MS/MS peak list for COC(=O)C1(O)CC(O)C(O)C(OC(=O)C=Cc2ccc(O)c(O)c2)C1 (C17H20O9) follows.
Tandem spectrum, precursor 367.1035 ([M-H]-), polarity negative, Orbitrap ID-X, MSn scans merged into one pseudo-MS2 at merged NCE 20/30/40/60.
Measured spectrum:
mz: 65.0032,77.0397,85.0293,89.0033,93.0346,104.0268,105.0347,115.0190,132.0217,133.0294,134.0373,135.0450,161.0240,367.1023
abundance: 3,3,11,2,2,10,5,5,29,76,3,11,100,34
